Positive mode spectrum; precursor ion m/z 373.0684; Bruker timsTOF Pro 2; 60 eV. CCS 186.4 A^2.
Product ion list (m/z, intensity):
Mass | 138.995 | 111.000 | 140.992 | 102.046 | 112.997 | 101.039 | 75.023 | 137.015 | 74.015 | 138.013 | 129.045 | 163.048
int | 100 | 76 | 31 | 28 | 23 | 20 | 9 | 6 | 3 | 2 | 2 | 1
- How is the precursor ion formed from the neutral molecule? [M+H]+
- Formula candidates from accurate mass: C15H17O9P (+0.3 ppm), C15H12ClF3N4O2 (+2.8 ppm), C10H12F4N6O3S (-4.4 ppm), C17H12N2O8 (+4.7 ppm), C16H7F3N6O2 (+7.7 ppm); 176 CHNOPSFCl formulas within 10 ppm
- Best-fit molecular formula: C15H12ClF3N4O2
- Exercise: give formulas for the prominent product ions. 75.023 C6H3+
- Resolved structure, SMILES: OCCc1cn(Cc2nnc(-c3cccc(Cl)c3)o2)nc1C(F)(F)F
- What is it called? 2-(1-{[5-(3-chlorophenyl)-1,3,4-oxadiazol-2-yl]methyl}-3-(trifluoromethyl)-1H-pyrazol-4-yl)ethan-1-ol
